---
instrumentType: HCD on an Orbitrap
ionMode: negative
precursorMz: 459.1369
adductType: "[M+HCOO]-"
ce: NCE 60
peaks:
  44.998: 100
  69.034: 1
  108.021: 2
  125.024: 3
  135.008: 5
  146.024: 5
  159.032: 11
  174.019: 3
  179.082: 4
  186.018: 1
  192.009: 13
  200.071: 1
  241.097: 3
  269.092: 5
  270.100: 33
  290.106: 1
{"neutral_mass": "414.1378", "candidate_formulas": "C19H24ClF5O2 (+0.5 ppm), C17H20F6N2O3 (+2.1 ppm), C17H29ClF2N2OS2 (+2.2 ppm), C18H29Cl2FO5 (+2.6 ppm), C20H20ClFN6O (+3.8 ppm); 95 CHNOPSFCl formulas within 5 ppm", "formula": "C17H20F6N2O3", "name": "flecainide", "smiles": "c1(OCC(F)(F)F)ccc(OCC(F)(F)F)c(C(=O)NCC2CCCCN2)c1"}
